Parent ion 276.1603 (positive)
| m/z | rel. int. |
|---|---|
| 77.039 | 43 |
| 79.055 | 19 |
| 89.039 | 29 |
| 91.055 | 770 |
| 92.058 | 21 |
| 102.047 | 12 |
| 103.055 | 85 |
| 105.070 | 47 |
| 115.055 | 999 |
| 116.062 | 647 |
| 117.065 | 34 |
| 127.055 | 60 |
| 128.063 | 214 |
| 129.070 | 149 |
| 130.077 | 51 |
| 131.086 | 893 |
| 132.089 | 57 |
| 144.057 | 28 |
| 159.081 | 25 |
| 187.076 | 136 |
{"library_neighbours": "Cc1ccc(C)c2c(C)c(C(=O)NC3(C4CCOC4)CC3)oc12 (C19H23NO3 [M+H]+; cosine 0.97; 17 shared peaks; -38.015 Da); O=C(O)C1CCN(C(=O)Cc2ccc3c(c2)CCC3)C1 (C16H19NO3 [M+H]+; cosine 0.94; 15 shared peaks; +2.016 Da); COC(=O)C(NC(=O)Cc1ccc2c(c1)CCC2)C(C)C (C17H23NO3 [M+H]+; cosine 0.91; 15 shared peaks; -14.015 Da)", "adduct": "[M+H]+", "candidate_formulas": "C9H21N7OS (+0.7 ppm), C13H22FNO4 (-1.0 ppm), C16H21NO3 (+3.2 ppm), C13H25NO3S (-9.1 ppm); 11 CHNOPSFCl formulas within 10 ppm", "formula": "C16H21NO3", "fragments": "187.076 C12H11O2+; 131.086 C10H11+; 129.070 C10H9+; 128.063 C10H8+; 127.055 C10H7+; 116.062 C9H8+; 115.055 C9H7+; 77.039 C6H5+", "diagnostic_ions": "77.039 = phenyl", "name": "N-[(2S)-2-hydroxybutyl]-3,4,7-trimethyl-1-benzofuran-2-carboxamide", "smiles": "CCC(O)CNC(=O)c1oc2c(C)ccc(C)c2c1C", "instrument": "Bruker timsTOF Pro 2", "collision_energy": "60 eV"}
